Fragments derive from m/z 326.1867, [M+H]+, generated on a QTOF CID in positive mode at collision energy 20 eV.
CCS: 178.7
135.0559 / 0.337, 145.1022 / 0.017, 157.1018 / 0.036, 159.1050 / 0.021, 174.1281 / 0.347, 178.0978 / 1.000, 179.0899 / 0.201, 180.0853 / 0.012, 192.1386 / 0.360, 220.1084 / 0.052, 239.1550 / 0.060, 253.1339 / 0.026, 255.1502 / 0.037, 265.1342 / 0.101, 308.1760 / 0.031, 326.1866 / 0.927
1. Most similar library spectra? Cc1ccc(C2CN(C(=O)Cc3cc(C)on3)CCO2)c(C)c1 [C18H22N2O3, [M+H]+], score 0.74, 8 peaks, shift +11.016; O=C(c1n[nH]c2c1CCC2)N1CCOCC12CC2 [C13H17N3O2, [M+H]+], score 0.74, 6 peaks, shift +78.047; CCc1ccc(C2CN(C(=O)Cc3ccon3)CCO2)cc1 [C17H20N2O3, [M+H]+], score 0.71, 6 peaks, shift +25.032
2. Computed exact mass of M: 325.1790
3. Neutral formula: C19H23N3O2
4. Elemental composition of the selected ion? C19H24N3O2+
5. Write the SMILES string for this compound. Cc1ccc(C2CN(C(=O)c3n[nH]c4c3CCC4)CCO2)c(C)c1
6. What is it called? 4-{1H,4H,5H,6H-cyclopenta[c]pyrazole-3-carbonyl}-2-(2,4-dimethylphenyl)morpholine
